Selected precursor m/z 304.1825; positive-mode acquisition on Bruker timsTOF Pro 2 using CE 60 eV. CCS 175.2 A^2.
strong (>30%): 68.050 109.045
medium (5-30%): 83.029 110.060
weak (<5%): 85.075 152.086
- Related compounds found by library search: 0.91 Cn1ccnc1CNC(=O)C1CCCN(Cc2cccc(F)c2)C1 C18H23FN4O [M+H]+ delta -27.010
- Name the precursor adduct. [M+H]+
- Proposed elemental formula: C17H22FN3O
- Any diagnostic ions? 109.045 = fluorobenzyl
- Unsaturation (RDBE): 8
- Substructures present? tertiary amine, benzene ring, piperazine, aryl fluoride
- Output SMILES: Cc1noc(C)c1CN1CCN(Cc2ccccc2F)CC1
